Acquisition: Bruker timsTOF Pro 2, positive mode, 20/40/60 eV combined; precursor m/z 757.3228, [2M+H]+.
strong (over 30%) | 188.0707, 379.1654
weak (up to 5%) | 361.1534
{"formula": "C22H22N2O4", "smiles": "c1(C(=O)N2CC(C(=O)O)C(c3ccccc3)C2)ccc(N2CCCC2=O)cc1"}
